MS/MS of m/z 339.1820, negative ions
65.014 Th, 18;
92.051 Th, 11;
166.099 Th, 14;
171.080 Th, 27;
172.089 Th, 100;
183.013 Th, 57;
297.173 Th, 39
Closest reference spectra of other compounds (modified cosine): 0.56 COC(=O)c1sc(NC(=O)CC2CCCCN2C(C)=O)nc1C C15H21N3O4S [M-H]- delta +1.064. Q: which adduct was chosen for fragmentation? [M-H]-. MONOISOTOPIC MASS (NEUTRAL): 340.1899. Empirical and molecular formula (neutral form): C19H24N4O2. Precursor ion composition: C19H23N4O2-. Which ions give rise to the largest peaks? 297.173 C17H21N4O-, 172.089 C10H10N3-, 65.014 C3HN2-. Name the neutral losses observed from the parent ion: C2H2O (ketene) to 297.173. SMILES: CC(=O)NC1(C(=O)Nc2cc(C)n(-c3ccccc3)n2)CCCCC1. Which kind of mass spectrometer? Orbitrap ID-X. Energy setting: 60% (normalized).
